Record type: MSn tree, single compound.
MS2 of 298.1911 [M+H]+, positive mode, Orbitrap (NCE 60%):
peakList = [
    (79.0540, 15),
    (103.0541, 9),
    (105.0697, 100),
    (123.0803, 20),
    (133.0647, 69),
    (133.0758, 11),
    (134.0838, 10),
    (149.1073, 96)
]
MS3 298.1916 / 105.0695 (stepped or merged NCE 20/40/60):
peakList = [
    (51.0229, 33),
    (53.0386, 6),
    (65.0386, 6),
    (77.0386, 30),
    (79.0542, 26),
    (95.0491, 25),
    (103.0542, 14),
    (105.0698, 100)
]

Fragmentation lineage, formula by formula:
C18H24N3O+, minus C10H15N3O gives C8H9+
{"formula": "C18H23N3O", "smiles": "Cc1ccc(C)c(C(=O)NCC2CCCn3cc(C)nc32)c1"}
